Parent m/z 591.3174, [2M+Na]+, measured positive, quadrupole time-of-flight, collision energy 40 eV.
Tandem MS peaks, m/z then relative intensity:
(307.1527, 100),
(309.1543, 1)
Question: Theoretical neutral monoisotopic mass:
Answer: 284.1637
Question: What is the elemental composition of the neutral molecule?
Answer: C16H20N4O
Question: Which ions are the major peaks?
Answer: 307.1527 C16H20N4NaO+
Question: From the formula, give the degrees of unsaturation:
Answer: 9
